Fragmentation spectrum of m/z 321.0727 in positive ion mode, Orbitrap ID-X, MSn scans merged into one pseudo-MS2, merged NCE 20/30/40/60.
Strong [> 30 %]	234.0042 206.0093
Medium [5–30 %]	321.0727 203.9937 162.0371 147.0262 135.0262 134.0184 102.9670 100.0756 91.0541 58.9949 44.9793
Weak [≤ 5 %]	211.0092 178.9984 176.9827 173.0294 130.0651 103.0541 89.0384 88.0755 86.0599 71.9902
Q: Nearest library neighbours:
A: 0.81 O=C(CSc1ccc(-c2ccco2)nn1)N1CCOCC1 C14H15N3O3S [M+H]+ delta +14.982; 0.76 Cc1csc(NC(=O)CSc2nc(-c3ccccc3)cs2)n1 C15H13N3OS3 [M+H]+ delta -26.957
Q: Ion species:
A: [M+H]+
Q: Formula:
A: C15H16N2O2S2
Q: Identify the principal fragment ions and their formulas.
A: 234.0042 C11H8NOS2+, 206.0093 C10H8NS2+, 58.9949 C2H3S+
Q: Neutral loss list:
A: C4H9NO (morpholine) to 234.0042
Q: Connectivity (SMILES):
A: c1(-c2csc(SCC(=O)N3CCOCC3)n2)ccccc1
